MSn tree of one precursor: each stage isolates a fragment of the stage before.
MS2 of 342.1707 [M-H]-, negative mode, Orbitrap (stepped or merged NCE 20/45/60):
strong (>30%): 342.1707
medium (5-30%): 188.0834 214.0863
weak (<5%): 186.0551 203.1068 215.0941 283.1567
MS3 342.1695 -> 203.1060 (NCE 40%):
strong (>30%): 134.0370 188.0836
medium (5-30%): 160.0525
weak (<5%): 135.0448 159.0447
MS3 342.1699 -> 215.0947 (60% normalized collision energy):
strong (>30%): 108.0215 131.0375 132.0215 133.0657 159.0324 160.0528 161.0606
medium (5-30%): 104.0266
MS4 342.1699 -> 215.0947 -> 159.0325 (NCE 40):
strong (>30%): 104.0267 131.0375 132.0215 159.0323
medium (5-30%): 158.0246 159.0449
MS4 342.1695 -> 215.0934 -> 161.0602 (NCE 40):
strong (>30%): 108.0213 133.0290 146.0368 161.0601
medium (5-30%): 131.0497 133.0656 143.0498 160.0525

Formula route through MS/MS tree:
C20H24NO4- -(C7H11O2)-> C13H13NO2- -(C4H8)-> C9H5NO2-
{"formula": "C20H25NO4", "smiles": "COc1ccc(C2(C#N)CCC(C(=O)O)CC2)cc1OC1CCCC1", "name": "Cilomilast"}
